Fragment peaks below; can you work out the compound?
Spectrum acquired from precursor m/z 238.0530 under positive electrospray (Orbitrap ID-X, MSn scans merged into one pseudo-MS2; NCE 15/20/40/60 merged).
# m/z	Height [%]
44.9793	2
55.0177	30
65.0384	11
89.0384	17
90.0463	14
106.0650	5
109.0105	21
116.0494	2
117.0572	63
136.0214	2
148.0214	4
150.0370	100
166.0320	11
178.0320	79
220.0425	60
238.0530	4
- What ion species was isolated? [M+H]+
- Assignment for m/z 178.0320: C9H8NOS+
- Losses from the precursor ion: C2H4O2 (acetic acid) to 178.0320
- Suggest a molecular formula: C11H11NO3S
- Which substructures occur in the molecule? carboxylic acid; lactam; thioether; benzene ring
- Best-matching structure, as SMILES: O=C(O)CCN1C(=O)CSc2ccccc21
